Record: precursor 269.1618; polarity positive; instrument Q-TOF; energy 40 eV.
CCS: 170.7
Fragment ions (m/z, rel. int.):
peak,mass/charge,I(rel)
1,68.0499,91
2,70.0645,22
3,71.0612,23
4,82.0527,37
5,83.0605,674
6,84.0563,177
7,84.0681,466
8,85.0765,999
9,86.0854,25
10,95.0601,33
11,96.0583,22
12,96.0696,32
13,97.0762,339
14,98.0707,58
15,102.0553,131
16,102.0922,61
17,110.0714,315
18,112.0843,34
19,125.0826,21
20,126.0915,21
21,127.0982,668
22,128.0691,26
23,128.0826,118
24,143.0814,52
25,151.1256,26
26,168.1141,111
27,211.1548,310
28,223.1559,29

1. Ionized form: [M+H]+
2. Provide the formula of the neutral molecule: C12H20N4O3
3. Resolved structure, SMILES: CC(C)(C)c1nc(N2CCN(C(=O)CO)CC2)no1
